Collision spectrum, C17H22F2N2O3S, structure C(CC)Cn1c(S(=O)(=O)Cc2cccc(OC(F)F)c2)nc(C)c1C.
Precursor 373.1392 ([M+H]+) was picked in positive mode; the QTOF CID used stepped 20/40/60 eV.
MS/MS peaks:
**Intense (>30%)** 109.0451 [C7H6F+], 143.0277 [C5H7N2OS+], 157.0462 [C8H7F2O+], 199.0903 [C9H15N2OS+], 373.1402 [C17H23F2N2O3S+]
**Moderate (5-30%)** 83.0290, 107.0494 [C7H7O+], 151.1231 [C9H15N2+], 185.1073, 241.1701, 289.1706, 309.1775
CCS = 175.4
